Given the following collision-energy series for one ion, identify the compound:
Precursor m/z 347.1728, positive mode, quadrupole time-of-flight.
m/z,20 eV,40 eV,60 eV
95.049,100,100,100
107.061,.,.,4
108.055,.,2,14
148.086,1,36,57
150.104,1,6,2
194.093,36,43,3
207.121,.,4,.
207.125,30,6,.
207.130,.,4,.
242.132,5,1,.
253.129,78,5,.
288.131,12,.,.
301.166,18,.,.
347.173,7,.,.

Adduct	[M+NH4]+
Fragments	194.093 C9H12N3O2+, 148.086 C8H10N3+, 95.049 C6H7O+
Formula	C17H19N3O4
Smiles	Cn1ccnc1C1OCCC1CNC(=O)c1ccc2c(c1)OCO2
